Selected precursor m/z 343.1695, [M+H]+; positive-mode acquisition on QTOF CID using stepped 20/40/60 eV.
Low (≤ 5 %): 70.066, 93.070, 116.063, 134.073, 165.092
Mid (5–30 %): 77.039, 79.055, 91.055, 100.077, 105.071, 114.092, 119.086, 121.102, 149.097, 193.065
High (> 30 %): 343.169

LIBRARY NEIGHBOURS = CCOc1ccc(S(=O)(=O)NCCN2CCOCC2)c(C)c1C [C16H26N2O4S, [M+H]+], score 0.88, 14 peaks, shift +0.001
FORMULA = C16H26N2O4S
FRAGMENTS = 149.097 C10H13O+; 119.086 C9H11+; 114.092 C6H12NO+; 105.071 C8H9+; 100.077 C5H10NO+
SMILES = COc1c(C)cc(S(=O)(=O)NCCN2CCOCC2)c(C)c1C
